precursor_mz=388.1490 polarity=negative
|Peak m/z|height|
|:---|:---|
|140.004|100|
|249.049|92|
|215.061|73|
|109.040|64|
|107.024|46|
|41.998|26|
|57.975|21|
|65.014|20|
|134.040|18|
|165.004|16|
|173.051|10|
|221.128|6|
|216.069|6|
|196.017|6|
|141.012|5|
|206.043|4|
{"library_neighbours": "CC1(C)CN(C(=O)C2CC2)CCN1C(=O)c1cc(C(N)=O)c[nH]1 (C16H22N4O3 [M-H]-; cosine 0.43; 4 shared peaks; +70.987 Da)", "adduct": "[M-H]-", "formula": "C20H24FN3O2S", "fragments": "140.004 C5H4N2OS-; 109.040 C5H5N2O-; 107.024 C5H3N2O-; 65.014 C3HN2-; 41.998 CNO-", "diagnostic_ions": "41.998 = cyanate", "groups": "amide; thioether; benzene ring; pyrimidine; aryl fluoride", "smiles": "O=C(Cc1cc(=O)nc(SCc2ccc(F)cc2)[nH]1)NCC1CCCCC1", "instrument": "Orbitrap ID-X", "collision_energy": "45% (normalized)"}
